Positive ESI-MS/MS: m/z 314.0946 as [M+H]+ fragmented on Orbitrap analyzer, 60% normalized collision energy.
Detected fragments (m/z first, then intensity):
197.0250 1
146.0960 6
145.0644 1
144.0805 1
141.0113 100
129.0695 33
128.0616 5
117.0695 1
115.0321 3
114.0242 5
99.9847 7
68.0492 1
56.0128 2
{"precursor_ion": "C16H16N3O2S+", "fragments": "146.0960 C10H12N+; 141.0113 C5H5N2OS+; 129.0695 C10H9+; 128.0616 C10H8+; 114.0242 C4H6N2S+", "formula": "C16H15N3O2S", "rdbe": "11", "groups": "imide; urea; benzene ring; pyrrolidine", "smiles": "Cc1cc(N2C(=O)C3CCC(c4ccccc4)N3C2=O)sn1"}
